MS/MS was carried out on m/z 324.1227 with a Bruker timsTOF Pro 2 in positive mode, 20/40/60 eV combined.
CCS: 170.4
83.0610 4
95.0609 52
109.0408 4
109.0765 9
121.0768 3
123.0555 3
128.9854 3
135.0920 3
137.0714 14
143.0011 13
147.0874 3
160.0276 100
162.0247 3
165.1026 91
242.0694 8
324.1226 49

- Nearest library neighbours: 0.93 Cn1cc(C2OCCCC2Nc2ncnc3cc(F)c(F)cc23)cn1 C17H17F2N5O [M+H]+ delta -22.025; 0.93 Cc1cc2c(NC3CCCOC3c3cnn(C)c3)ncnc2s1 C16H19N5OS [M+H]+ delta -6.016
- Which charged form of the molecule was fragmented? [M+H]+
- Formula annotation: C14H18ClN5O2
- Assigned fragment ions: 165.1026 C9H13N2O+; 160.0276 C5H7ClN3O+; 95.0609 C5H7N2+
- Inferred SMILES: C1CCOC(c2cnn(C)c2)C1Nc1nc(OC)ncc1Cl
- Give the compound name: 5-chloro-2-methoxy-N-[(2R,3S)-2-(1-methyl-1H-pyrazol-4-yl)oxan-3-yl]pyrimidin-4-amine
